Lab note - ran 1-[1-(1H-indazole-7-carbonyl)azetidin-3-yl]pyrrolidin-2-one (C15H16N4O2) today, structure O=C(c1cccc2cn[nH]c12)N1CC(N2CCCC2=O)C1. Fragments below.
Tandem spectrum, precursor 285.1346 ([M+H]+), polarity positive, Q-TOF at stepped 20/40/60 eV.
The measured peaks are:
medium [5-30%]: 90.034, 96.081, 117.046, 142.087, 200.083
strong [above 30% of base peak]: 124.077, 145.041, 285.135
